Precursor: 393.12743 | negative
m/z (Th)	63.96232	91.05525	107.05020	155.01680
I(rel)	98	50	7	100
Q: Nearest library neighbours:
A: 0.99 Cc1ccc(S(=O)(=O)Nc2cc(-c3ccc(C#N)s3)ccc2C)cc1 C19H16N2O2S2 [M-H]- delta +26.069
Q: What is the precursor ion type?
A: [M-H]-
Q: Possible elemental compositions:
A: C22H22N2O3S (-1.0 ppm), C20H16F2N6O (-1.7 ppm), C12H18ClF3N10 (-2.4 ppm), C13H22N4O10 (+2.8 ppm), C23H23O4P (+3.3 ppm); 70 CHNOPSFCl formulas within 5 ppm
Q: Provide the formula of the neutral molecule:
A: C22H22N2O3S
Q: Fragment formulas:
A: 155.01680 C7H7O2S-, 91.05525 C7H7-, 63.96232 O2S-
Q: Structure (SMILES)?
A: Cc1ccc(COc2cccc(C=NNS(=O)(=O)c3ccc(C)cc3)c2)cc1
Q: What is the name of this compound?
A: 4-methyl-N'-{3-[(4-methylbenzyl)oxy]benzylidene}benzenesulfonohydrazide
Q: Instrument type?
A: Orbitrap ID-X, MSn scans merged into one pseudo-MS2
Q: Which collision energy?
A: NCE 15/20/40/60 merged
